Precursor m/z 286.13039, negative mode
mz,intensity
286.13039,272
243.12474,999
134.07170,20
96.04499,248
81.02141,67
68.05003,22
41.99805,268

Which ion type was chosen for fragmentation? [M-H]-. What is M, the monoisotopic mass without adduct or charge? 287.1382. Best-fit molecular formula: C14H17N5O2. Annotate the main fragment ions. 41.99805 CNO-. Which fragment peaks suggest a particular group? 41.99805 = cyanate. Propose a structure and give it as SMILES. C(C)n1cc(CNc2ncnc3c2CCC3)c(=O)[nH]c1=O. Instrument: Orbitrap ID-X. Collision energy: NCE 15/20/60 merged.
